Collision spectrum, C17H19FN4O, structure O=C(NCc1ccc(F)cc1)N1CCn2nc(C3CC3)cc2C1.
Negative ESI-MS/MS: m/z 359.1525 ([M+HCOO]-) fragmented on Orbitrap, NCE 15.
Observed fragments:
S (above 30% of base peak)	44.9976	313.1470 [C17H18FN4O-]
M (5-30%)	162.1031 [C9H12N3-]
